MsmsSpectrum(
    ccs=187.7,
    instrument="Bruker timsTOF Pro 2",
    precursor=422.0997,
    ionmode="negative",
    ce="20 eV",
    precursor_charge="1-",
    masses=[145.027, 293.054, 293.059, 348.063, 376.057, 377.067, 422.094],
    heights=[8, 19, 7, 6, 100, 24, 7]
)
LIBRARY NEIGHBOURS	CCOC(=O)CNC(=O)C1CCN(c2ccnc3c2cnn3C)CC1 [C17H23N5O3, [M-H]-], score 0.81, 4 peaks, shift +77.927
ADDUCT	[M-H]-
CANDIDATE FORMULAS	C16H20F3N3O5S (-1.4 ppm), C18H18FN3O8 (-1.9 ppm), C15H18FN9OS2 (+2.4 ppm), C15H25ClF3NO5S (-5.7 ppm); 212 CHNOPSFCl formulas within 10 ppm
FORMULA	C16H20F3N3O5S
PRECURSOR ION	C16H19F3N3O5S-
RDBE	7
SMILES	CCOC(=O)NCC(=O)N1CCN(S(=O)(=O)c2cccc(C(F)(F)F)c2)CC1
